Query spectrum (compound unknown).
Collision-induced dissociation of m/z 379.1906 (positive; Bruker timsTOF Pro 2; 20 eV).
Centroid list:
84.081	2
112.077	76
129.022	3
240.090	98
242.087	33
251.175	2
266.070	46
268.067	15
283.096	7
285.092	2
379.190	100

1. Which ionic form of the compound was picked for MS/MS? [M+H]+
2. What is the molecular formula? C19H27ClN4O2
3. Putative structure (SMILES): CC1CCC(NC(=O)N2CCC(C(=O)Nc3ccc(Cl)cn3)CC2)CC1
4. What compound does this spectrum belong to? N4-(5-chloropyridin-2-yl)-N1-[(1r,4r)-4-methylcyclohexyl]piperidine-1,4-dicarboxamide
